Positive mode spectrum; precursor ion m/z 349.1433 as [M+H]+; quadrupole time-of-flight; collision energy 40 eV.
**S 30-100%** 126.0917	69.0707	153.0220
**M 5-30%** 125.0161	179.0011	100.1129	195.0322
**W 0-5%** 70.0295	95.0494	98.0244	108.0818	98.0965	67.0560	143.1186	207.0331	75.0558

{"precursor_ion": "C17H22ClN4O2+", "fragments": "195.0322 C9H8ClN2O+, 179.0011 C8H4ClN2O+, 153.0220 C7H6ClN2+, 126.0917 C7H12NO+, 125.0161 C7H6Cl+, 100.1129 C6H14N+, 70.0295 C3H4NO+, 69.0707 C5H9+", "diagnostic_ions": "125.0161 = chlorobenzyl", "formula": "C17H21ClN4O2", "smiles": "CN(C(=O)NCCc1nc(-c2cccc(Cl)c2)no1)C1CCCC1"}
